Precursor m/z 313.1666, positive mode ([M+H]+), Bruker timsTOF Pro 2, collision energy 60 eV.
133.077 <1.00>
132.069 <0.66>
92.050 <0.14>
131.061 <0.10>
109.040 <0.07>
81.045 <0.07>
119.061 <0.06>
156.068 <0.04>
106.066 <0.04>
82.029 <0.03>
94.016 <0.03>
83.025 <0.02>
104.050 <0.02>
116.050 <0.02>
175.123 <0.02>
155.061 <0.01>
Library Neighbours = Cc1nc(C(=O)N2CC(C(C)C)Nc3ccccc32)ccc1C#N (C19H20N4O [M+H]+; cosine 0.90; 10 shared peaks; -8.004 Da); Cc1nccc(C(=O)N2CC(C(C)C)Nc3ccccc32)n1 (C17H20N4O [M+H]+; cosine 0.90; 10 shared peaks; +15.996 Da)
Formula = C17H20N4O2
Fragments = 133.077 C8H9N2+, 132.069 C8H8N2+, 131.061 C8H7N2+, 119.061 C7H7N2+, 109.040 C5H5N2O+, 106.066 C7H8N+, 92.050 C6H6N+, 81.045 C4H5N2+
Groups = amide, methoxy, aniline nitrogen, benzene ring
Smiles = COc1ccc(C(=O)N2CC(C(C)C)Nc3ccccc32)nn1
Name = 1-(6-methoxypyridazine-3-carbonyl)-3-(propan-2-yl)-1,2,3,4-tetrahydroquinoxaline
